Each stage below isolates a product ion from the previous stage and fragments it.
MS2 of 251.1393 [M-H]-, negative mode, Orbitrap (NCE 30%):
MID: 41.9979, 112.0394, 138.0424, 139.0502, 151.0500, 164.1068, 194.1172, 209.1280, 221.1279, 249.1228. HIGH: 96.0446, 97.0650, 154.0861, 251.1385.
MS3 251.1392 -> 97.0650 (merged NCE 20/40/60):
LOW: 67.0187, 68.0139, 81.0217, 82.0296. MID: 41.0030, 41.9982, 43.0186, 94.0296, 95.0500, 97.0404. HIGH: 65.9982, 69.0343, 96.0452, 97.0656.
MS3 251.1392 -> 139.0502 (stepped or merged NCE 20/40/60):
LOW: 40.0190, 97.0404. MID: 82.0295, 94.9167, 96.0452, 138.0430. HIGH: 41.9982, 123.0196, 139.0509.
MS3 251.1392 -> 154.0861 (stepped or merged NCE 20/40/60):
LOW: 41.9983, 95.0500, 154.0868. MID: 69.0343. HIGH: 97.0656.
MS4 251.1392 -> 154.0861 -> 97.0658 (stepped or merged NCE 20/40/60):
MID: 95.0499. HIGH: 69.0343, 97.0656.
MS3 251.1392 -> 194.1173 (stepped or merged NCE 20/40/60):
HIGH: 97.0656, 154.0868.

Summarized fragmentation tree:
C13H19N2O3- -(C7H10N2O2)-> C6H9O-
C13H19N2O3- -(C7H12O)-> C6H7N2O2-
C13H19N2O3- -(C5H7NO)-> C8H12NO2- -(C2H3NO)-> C6H9O-
C13H19N2O3- -(C2H3NO)-> C11H16NO2-
{"formula": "C13H20N2O3", "smiles": "Cc1noc(C)c1C(=O)NCC1(CO)CCCC1"}
